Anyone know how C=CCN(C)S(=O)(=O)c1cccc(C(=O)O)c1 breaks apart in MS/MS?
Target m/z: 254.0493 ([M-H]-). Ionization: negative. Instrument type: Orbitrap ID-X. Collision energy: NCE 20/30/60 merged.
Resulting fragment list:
63.9620: 42 / 64.9698: 48 / 134.0276: 100 / 141.0012: 49 / 254.0496: 14
